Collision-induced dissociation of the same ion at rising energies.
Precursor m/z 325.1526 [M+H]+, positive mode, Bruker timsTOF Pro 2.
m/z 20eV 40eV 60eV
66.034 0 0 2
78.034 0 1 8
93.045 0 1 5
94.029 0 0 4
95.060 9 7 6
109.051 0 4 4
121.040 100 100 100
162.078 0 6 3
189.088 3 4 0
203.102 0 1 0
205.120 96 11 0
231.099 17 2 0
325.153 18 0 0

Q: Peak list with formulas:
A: 231.099 C10H11N6O+, 205.120 C9H13N6+, 121.040 C6H5N2O+
Q: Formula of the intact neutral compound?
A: C15H16N8O
Q: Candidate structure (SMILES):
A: O=C(Nc1cccnc1)N1CCN(c2cncc3ncnn23)CC1
